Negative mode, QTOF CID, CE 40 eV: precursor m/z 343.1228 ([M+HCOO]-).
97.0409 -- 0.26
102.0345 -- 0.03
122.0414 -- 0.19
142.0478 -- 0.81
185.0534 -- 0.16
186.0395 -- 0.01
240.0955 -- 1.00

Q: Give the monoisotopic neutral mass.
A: 298.1241
Q: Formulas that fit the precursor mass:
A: C13H16F2N4O2 (+1.6 ppm), C16H18N4S (-2.1 ppm), C8H17ClF2N8 (+4.4 ppm), C13H19FN4OS (-5.9 ppm), C11H22O9 (-6.0 ppm); 30 CHNOPSFCl formulas within 10 ppm
Q: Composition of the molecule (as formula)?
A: C13H16F2N4O2
Q: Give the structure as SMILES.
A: CNC(=O)NC1CN(C(=O)c2ccc(C(C)(F)F)nc2)C1
